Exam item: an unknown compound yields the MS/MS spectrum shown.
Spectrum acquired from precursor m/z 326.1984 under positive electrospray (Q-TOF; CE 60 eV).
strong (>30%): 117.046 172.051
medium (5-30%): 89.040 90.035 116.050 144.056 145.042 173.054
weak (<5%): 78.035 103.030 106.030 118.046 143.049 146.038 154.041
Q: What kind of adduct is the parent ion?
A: [M+H]+
Q: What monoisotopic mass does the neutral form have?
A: 325.1903
Q: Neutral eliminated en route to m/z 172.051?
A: C9H18N2
Q: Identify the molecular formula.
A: C18H23N5O
Q: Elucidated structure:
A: O=C(c1cccnc1-n1cccn1)N1CCN(C2CCCC2)CC1
Q: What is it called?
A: 1-cyclopentyl-4-[2-(1H-pyrazol-1-yl)pyridine-3-carbonyl]piperazine
